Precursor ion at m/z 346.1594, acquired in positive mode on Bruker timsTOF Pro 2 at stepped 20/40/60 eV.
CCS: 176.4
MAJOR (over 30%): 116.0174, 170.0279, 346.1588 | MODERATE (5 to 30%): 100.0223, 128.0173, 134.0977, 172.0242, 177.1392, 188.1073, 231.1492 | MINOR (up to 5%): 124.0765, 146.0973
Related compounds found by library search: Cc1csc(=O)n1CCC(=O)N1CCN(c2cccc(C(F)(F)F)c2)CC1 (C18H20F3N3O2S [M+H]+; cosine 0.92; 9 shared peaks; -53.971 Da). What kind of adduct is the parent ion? [M+H]+. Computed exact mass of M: 345.1511. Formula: C18H23N3O2S. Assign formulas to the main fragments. 231.1492 C14H19N2O+, 188.1073 C12H14NO+, 177.1392 C11H17N2+, 170.0279 C7H8NO2S+, 134.0977 C9H12N+, 128.0173 C5H6NOS+, 116.0174 C4H6NOS+, 100.0223 C4H6NS+. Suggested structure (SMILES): c1ccc(C)cc1N1CCN(C(=O)CCn2c(C)csc2=O)CC1.
